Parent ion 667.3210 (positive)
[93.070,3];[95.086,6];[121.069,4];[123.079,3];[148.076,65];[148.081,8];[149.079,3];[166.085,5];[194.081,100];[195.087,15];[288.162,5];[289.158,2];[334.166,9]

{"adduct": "[2M+H]+", "formula": "C18H23NO5", "fragments": "334.166 C18H24NO5+; 194.081 C10H12NO3+; 166.085 C9H12NO2+; 148.076 C9H10NO+; 95.086 C7H11+", "rdbe": "8", "groups": "carboxylic acid; amide; benzene ring", "smiles": "O=C(O)C1c2ccccc2OCCN1C(=O)CCC1CCOCC1", "name": "4-[3-(oxan-4-yl)propanoyl]-2,3,4,5-tetrahydro-1,4-benzoxazepine-5-carboxylic acid", "instrument": "Bruker timsTOF Pro 2", "collision_energy": "60 eV", "ccs": "255.2"}
